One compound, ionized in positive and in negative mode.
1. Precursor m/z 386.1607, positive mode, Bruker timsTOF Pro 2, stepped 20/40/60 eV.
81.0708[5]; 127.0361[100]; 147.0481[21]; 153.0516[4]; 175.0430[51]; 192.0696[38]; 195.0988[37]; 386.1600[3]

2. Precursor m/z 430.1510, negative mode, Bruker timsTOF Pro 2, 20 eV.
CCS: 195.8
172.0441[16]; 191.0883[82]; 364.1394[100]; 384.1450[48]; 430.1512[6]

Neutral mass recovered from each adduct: 385.1534 from 386.1607 as [M+H]+, 385.1528 from 430.1510 as [M+HCOO]-.
formula: C19H25F2NO3S
fragments: from the [M+HCOO]- precursor, 384.1450 C19H24F2NO3S-; 364.1394 C19H23FNO3S-; 172.0441 C7H10NO2S-
smiles: O=C(CC1CCCS(=O)(=O)C1)NC1(c2ccc(F)cc2F)CCCCC1
